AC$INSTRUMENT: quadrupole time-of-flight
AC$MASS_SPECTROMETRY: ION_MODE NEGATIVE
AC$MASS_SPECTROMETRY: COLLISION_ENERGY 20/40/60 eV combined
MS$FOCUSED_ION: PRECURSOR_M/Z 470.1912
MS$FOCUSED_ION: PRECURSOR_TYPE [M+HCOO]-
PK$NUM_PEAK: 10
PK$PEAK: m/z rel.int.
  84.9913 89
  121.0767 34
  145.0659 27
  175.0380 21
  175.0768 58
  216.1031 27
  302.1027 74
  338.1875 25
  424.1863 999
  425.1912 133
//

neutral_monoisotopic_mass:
425.1926
Give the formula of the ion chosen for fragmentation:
C22H27F3N3O5-
Interpret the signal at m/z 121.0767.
C7H9N2-
Which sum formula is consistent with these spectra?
C21H26F3N3O3
Which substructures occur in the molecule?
amide, benzene ring, pyrazole, trifluoromethyl
Best-matching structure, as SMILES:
Cc1n[nH]c(C)c1C(C)CC(=O)NC1(c2cccc(OC(F)(F)F)c2)CCOCC1
